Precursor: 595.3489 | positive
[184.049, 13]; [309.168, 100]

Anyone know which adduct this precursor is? [2M+Na]+
What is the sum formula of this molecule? C16H22N4O
Major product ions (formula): 309.168 C16H22N4NaO+, 184.049 C10H6N3O+
Predicted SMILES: C1CC1c1ccc(NC(=O)N2CC3(CCCCC3)C2)nn1
MS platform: Bruker timsTOF Pro 2
Energy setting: 40 eV
CCS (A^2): 263.2
